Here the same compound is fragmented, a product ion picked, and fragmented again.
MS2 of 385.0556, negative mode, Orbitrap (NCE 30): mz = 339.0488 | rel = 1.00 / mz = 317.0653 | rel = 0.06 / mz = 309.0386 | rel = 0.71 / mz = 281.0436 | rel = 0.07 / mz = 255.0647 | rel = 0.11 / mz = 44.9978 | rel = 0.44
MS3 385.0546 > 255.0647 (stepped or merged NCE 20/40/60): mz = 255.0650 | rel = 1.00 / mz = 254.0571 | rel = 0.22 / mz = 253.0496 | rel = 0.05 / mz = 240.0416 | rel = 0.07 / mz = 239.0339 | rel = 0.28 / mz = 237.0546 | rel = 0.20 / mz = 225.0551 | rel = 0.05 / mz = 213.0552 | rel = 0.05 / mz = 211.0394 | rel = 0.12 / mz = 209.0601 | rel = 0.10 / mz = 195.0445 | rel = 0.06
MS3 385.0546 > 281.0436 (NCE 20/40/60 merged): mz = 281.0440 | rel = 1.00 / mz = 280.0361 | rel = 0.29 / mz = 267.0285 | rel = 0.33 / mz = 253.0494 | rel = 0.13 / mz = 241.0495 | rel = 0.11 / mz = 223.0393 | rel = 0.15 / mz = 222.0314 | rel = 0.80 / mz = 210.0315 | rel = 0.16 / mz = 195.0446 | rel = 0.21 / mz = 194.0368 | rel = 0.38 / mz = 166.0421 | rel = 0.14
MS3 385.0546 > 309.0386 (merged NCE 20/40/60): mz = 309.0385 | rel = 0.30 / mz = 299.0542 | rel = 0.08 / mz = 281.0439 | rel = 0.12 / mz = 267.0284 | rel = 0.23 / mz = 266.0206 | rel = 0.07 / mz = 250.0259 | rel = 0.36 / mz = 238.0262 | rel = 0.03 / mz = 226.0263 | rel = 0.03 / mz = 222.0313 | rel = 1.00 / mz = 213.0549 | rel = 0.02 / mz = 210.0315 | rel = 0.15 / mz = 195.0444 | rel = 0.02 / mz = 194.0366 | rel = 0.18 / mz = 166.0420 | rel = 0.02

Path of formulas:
C19H13O9- -(C4H2O5)-> C15H11O4-
C19H13O9- -(C3H4O4)-> C16H9O5-
C19H13O9- -(C2H4O3)-> C17H9O6-
{"adduct": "[M+HCOO]-", "formula": "C18H12O7", "class": "1-benzopyrans", "smiles": "COc1c2c(cc3oc4cccc(O)c4c(=O)c13)OC1OC=CC21O", "name": "Austocystin I"}
